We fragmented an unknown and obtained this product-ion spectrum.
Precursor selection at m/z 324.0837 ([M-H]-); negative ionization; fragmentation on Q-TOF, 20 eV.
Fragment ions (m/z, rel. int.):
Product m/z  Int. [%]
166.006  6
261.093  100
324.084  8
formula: C16H20ClNO2S
smiles: c1(CS(C)=O)cc(NC(=O)CC2=CCCCC2)ccc1Cl
